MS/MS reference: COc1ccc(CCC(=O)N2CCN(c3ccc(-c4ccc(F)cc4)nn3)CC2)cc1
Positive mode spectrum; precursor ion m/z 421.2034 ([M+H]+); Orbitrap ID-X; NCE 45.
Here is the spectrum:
70.0650 2.8 <C4H8N+>
83.0602 2.1 <C4H7N2+>
121.0647 34.9 <C8H9O+>
190.0773 2.5 <C10H9FN3+>
216.0932 34.0 <C12H11FN3+>
242.1087 5.8 <C14H13FN3+>
259.1353 100.0 <C14H16FN4+>
